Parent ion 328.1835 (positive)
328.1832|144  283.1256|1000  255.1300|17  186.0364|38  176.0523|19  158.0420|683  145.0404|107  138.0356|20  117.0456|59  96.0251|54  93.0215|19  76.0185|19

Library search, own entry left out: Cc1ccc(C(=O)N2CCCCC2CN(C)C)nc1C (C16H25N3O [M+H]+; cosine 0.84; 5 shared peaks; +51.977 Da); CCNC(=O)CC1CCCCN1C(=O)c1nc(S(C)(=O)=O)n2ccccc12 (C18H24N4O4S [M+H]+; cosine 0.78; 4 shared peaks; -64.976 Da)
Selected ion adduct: [M+H]+
Possible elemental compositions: C16H23F2N3O2 (+1.2 ppm), C19H25N3S (-2.1 ppm), C22H21N3 (+8.2 ppm); 30 CHNOPSFCl formulas within 10 ppm
From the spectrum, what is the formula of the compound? C16H23F2N3O2
Looking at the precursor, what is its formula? C16H24F2N3O2+
Product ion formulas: 283.1256 C14H17F2N2O2+; 186.0364 C8H6F2NO2+; 158.0420 C7H6F2NO+
Determine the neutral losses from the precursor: C2H7N (dimethylamine or ethylamine) to 283.1256
What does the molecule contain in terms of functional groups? amide, tertiary amine, pyridine, piperidine
Give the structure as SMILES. CN(C)CC1CCCCN1C(=O)c1cc(OCC(F)F)ccn1
MS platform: Bruker timsTOF Pro 2
Collision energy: 20/40/60 eV combined
CCS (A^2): 178.3
